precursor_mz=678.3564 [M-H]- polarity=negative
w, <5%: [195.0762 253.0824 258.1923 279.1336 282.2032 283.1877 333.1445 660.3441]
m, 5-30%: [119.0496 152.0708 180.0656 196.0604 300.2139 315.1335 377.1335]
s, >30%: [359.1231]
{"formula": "C30H49N9O9", "class": "Carboxylic acids and derivatives / Amino acids, peptides, and analogues", "name": "Thymopentin", "smiles": "CC(C)C(NC(=O)C(CC(=O)O)NC(=O)C(CCCCN)NC(=O)C(N)CCCN=C(N)N)C(=O)NC(Cc1ccc(O)cc1)C(=O)O", "instrument": "Orbitrap ID-X", "collision_energy": "NCE 30"}
